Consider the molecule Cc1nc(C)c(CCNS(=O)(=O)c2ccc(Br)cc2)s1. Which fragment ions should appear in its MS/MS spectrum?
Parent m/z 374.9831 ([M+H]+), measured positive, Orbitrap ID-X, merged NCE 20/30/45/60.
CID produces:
58.9948   5%; 65.0383   14%; 99.0260   36%; 126.0369   6%; 127.0447   43%; 128.0526   3%; 140.0527   46%; 172.9596   4%; 182.9552   10%; 218.9111   9%; 374.9827   100%
